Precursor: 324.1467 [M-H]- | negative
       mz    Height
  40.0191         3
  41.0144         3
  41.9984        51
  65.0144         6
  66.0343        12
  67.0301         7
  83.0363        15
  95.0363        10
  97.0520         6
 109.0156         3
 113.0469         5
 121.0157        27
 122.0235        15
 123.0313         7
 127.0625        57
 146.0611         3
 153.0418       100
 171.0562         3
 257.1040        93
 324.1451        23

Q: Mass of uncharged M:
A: 325.1539
Q: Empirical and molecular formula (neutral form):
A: C17H19N5O2
Q: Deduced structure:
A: COCc1nc(NC(=O)CC(c2ccccc2)n2cccc2)n[nH]1
Q: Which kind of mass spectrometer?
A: Orbitrap ID-X, MSn scans merged into one pseudo-MS2
Q: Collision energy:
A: stepped or merged NCE 20/40/45/60
